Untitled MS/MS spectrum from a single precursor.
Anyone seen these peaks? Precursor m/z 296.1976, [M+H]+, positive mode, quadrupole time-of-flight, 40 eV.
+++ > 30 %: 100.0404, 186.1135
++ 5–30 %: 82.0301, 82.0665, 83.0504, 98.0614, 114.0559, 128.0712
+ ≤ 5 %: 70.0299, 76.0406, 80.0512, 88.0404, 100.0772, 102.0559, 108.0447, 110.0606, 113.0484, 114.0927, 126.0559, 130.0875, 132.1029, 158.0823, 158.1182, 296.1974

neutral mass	295.1896
precursor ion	C15H26N3O3+
fragments	186.1135 C9H16NO3+; 100.0404 C4H6NO2+; 98.0614 C5H8NO+
formula	C15H25N3O3
rdbe	5
groups	amide; alcohol; methoxy; pyrrolidine; imidazole
smiles	COC1CC(CO)N(C(=O)CCn2ccnc2C(C)C)C1
